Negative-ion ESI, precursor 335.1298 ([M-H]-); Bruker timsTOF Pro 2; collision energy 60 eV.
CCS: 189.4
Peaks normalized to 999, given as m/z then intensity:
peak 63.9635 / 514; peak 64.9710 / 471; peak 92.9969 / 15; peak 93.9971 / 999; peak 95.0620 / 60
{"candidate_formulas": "C14H20N6O2S (+0.7 ppm), C11H24ClF3N4S (+2.5 ppm), C8H23Cl2FN8O (+4.4 ppm), C16H26F2OS2 (-6.7 ppm), C18H24O4S (-7.3 ppm); 62 CHNOPSFCl formulas within 10 ppm", "formula": "C14H20N6O2S", "smiles": "C1(S(=O)(=O)NC)CCN(c2ccc(-n3nc(C)cc3C)nn2)C1"}
